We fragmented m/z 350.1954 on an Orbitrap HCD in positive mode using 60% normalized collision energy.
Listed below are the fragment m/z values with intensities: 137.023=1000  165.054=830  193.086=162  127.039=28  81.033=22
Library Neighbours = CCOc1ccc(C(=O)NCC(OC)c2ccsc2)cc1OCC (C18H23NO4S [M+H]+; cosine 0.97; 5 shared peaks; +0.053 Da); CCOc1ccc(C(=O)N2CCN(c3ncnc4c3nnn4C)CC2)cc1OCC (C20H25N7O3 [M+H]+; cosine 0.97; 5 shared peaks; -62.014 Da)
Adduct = [M+H]+
Formula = C19H27NO5
Precursor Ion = C19H28NO5+
Name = ethyl 1-(3,4-diethoxybenzoyl)-3-piperidinecarboxylate
Smiles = C1CCN(C(=O)c2ccc(OCC)c(OCC)c2)CC1C(=O)OCC
